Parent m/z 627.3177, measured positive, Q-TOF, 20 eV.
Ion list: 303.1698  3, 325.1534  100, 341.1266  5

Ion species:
[2M+Na]+
Candidate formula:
C17H22N2O3
Annotate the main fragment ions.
325.1534 C17H22N2NaO3+
